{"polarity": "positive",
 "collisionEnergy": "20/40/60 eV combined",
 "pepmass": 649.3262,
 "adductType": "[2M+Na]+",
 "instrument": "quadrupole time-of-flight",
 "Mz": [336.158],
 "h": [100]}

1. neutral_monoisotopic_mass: 313.1678
2. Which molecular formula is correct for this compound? C19H23NO3
3. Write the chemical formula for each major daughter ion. 336.158 C19H23NNaO3+
